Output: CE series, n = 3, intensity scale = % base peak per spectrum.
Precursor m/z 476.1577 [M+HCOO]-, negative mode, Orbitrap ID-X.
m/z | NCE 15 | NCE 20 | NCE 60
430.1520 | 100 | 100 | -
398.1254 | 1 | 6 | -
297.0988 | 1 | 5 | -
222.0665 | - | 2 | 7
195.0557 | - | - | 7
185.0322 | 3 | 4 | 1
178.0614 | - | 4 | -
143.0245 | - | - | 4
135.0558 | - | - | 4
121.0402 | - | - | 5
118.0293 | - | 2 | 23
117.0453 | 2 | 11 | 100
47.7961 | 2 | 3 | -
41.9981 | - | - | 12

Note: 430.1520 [C23H20N5O4-] is the top peak at low CE, replaced by 117.0453 [C7H5N2-] once the energy is high.
- Which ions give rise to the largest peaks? 430.1520 C23H20N5O4-, 118.0293 C7H4NO-, 117.0453 C7H5N2-, 41.9981 CNO-
- Provide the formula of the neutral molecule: C23H21N5O4
- Propose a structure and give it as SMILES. COc1ccccc1C=NNC(=O)c1cccc(C(=O)NN=Cc2ccccc2OC)n1
